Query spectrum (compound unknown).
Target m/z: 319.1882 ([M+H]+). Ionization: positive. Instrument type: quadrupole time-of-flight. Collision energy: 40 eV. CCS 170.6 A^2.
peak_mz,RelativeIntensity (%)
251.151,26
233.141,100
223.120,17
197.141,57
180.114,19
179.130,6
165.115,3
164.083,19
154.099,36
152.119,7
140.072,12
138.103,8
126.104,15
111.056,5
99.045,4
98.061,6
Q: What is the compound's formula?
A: C15H22N6O2
Q: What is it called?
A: 3-(1H-imidazol-1-yl)-1-{2-[3-(propan-2-yl)-1H-1,2,4-triazol-5-yl]morpholin-4-yl}propan-1-one
Q: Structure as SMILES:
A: C(CC(=O)N1CCOC(c2nc(C(C)C)n[nH]2)C1)n1ccnc1
